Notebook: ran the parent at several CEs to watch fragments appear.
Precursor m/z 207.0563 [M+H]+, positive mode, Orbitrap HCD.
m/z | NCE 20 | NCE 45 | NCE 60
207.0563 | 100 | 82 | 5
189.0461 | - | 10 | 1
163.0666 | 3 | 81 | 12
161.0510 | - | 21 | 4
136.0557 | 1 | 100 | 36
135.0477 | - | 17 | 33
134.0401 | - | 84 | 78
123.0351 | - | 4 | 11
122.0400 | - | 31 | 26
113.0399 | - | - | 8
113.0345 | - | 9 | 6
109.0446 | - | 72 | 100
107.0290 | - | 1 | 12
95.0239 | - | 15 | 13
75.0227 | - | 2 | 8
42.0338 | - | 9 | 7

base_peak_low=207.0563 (C10H8FN2O2+); base_peak_high=109.0446 (C7H6F+)
Which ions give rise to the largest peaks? 163.0666 C9H8FN2+; 161.0510 C9H6FN2+; 109.0446 C7H6F+; 95.0239 C4H3N2O+. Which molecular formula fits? C10H7FN2O2. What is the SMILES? O=C(O)c1cncn1-c1ccc(F)cc1.
